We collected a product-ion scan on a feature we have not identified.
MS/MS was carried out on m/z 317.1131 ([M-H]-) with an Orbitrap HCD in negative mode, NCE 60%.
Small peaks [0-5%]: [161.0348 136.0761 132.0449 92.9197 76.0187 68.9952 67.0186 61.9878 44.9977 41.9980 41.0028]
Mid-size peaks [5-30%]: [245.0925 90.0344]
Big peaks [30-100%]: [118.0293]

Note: [M-H]- assumed; M = 317.1131 + 1.0073 = 318.1204 Da.
Formula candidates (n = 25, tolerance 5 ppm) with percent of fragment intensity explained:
C10H19N6O4P -0.5 ppm, 98%
C9H15FN8O4 +1.1 ppm, 98%
C16H18N2O5 -3.8 ppm, 98%
Tie-break: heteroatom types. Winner C16H18N2O5 (-3.8 ppm, RDBE 9); runner-up C10H19N6O4P needs more element kinds.
Explaining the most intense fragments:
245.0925 C13H13N2O3-, loss of C3H4O2
118.0293 C7H4NO-, loss of C9H13NO4
90.0344 C6H4N-, loss of C10H13NO5
44.9977 CHO2-, loss of C15H16N2O3
Structural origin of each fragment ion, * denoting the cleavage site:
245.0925 *N(C(=O)c1nccc2occc12)C1CCOCC1
118.0293 *c1nccc2occc12
The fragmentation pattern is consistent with O=C(O)CCN(C(=O)c1nccc2occc12)C1CCOCC1, formula C16H18N2O5.
